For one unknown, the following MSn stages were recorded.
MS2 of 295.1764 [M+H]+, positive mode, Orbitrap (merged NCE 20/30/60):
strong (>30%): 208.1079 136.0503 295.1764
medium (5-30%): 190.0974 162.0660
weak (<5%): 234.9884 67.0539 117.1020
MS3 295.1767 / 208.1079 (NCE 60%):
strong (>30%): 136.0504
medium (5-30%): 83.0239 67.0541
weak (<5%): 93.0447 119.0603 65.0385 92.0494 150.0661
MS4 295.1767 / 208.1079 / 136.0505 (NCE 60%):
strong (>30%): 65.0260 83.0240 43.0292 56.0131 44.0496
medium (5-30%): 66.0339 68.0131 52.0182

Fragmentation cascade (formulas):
C14H23N4O3+, minus C4H9NO gives C10H14N3O2+, minus C4H8O gives C6H6N3O+
{"formula": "C14H22N4O3", "smiles": "Cn1nc(C2CCCOC2)cc1NC(=O)N1CCCCO1"}
